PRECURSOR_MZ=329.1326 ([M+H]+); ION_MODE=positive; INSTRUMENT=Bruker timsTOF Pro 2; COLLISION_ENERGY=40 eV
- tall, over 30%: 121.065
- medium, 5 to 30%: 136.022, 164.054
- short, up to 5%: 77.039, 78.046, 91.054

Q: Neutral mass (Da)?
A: 328.1245
Q: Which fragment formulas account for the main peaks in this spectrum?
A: 164.054 C9H10NS+; 136.022 C7H6NS+; 121.065 C8H9O+; 91.054 C7H7+
Q: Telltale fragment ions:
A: 121.065 = methoxybenzyl, 91.054 = benzyl/tropylium, 77.039 = phenyl
Q: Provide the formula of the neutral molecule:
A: C18H20N2O2S
Q: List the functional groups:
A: amide, methoxy, aniline nitrogen, thioether, benzene ring
Q: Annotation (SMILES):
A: COc1ccc(CNC(=O)CN2CCSc3ccccc32)cc1
